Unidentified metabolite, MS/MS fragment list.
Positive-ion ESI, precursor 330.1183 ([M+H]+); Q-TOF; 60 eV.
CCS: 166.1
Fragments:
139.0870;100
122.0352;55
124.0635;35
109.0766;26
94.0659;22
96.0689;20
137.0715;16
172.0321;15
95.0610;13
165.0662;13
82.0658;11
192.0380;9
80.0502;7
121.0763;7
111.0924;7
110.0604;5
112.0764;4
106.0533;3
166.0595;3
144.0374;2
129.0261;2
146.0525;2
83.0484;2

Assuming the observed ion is [M+H]+, M is 330.1183 - 1.0073 = 329.1110 Da.
53 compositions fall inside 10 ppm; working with C13H14F3N5O2 (+3.2 ppm; RDBE 8).
Can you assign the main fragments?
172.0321 C6H4F2N3O+, loss of C7H11FN2O
139.0870 C7H11N2O+, loss of C6H4F3N3O
137.0715 C7H9N2O+, loss of C6H6F3N3O
122.0352 C5H4N3O+, loss of C8H11F3N2O
109.0766 C6H9N2+, loss of C7H6F3N3O2
The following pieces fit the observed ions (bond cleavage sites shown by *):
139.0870 *Nc1c(C)ccn(C)c1=O
137.0715 *Nc1c(C)ccn(C)c1=O
122.0352 *Cn1ccc(NC(*)=O)n1
Match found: C13H14F3N5O2 / Cc1ccn(C)c(=O)c1NC(=O)Nc1ccn(CC(F)(F)F)n1
